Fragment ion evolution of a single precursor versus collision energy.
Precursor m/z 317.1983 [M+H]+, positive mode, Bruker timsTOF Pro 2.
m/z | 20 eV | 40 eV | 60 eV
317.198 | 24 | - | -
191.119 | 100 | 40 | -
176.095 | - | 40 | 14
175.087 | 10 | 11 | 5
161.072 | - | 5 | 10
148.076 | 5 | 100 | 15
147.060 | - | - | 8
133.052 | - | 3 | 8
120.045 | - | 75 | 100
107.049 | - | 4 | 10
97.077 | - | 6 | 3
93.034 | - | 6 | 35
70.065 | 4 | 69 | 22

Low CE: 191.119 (C11H15N2O+) most intense. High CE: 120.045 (C7H6NO+) most intense.
1. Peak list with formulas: 191.119 C11H15N2O+; 176.095 C10H12N2O+; 175.087 C10H11N2O+; 161.072 C9H9N2O+; 148.076 C9H10NO+; 120.045 C7H6NO+; 93.034 C6H5O+; 70.065 C4H8N+
2. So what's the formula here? C17H24N4O2
3. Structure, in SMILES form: CC(C)Cc1nc(CN2CCN(c3ccc(O)cc3)CC2)no1
